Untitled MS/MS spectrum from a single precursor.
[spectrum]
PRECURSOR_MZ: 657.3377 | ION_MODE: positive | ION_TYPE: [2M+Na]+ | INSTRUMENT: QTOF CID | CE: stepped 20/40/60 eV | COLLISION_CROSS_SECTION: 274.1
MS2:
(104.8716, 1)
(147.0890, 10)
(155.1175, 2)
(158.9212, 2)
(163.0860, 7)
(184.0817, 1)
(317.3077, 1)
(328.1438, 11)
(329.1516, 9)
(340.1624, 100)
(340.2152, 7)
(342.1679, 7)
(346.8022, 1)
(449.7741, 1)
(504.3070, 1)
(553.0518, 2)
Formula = C17H23N3O3
Name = 1-[(2-ethoxyphenyl)methyl]-3-{[3-(propan-2-yl)-1,2-oxazol-5-yl]methyl}urea
Smiles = CCOc1ccccc1CNC(=O)NCc1cc(C(C)C)no1
